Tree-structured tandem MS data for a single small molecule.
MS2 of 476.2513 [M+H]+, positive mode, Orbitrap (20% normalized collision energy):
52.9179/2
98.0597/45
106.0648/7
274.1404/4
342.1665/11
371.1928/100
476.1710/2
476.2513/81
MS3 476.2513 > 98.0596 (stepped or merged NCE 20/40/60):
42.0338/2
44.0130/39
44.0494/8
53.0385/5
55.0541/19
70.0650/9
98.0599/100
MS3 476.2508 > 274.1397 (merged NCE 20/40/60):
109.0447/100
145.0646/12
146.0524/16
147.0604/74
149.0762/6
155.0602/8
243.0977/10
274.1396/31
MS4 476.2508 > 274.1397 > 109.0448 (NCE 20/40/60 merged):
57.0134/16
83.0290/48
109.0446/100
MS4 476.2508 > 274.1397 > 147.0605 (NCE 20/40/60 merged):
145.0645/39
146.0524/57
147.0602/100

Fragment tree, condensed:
C29H32F2N3O+ -(C24H24F2N2)-> C5H8NO+
C29H32F2N3O+ -(C12H14N2O)-> C17H18F2N+ -(C10H12FN)-> C7H6F+
C29H32F2N3O+ -(C12H14N2O)-> C17H18F2N+ -(C7H10FN)-> C10H8F+
1. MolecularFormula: C29H31F2N3O
2. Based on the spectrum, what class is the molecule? Benzene and substituted derivatives / Diphenylmethanes
3. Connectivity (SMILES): O=C1NCN(c2ccccc2)C12CCN(CCCC(c1ccc(F)cc1)c1ccc(F)cc1)CC2
4. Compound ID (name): Fluspirilene
